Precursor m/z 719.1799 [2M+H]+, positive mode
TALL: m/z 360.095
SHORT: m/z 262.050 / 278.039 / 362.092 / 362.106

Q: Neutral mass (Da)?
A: 359.0875
Q: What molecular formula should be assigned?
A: C16H17N5OS2
Q: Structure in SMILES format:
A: Nc1nc(SCc2nnc(C3CC3)o2)nc2sc3c(c12)CCCC3
Q: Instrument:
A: Bruker timsTOF Pro 2
Q: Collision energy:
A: 40 eV
Q: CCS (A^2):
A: 247.9
